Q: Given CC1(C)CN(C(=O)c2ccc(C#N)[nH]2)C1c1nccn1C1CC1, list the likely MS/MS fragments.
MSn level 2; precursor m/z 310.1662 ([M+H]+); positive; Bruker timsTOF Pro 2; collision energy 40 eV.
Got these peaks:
82.053 (3)
82.066 (6)
107.061 (7)
119.024 (7)
121.077 (6)
122.084 (28)
133.076 (3)
135.092 (3)
147.092 (2)
163.123 (100)
175.123 (2)
Collision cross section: 177.7
